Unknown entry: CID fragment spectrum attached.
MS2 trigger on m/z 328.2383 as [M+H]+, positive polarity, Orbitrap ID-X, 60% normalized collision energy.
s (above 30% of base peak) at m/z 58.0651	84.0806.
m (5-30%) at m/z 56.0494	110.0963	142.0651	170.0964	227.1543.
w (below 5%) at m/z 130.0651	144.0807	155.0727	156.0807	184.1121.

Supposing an [M+H]+ ion, M works out to 328.2383 - 1.0073 = 327.2310 Da.
For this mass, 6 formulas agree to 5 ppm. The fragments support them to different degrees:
C20H29N3O -0.1 ppm, 100%
C10H27F2N9O +1.1 ppm, 80%
C17H30FN3O2 -3.6 ppm, 75%
C15H29F4N3 +3.9 ppm, 72%
C13H26FN9 +4.6 ppm, 83%
C20H29N3O accounts for the largest share of fragment intensity and is selected (-0.1 ppm, RDBE 8).
Working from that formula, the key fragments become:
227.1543 C15H19N2+, loss of C5H11NO
170.0964 C12H12N+, loss of C8H18N2O
142.0651 C10H8N+, loss of C10H22N2O
110.0963 C7H12N+, loss of C13H18N2O
84.0806 C5H10N+, loss of C15H20N2O; tetrahydropyridinium (piperidine type)
58.0651 C3H8N+, loss of C17H22N2O
56.0494 C3H6N+, loss of C17H24N2O
Our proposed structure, c12ccccc1c(C1CCN(C(C)C(=O)NC(C)CC)CC1)c[nH]2, matches the formula C20H29N3O.
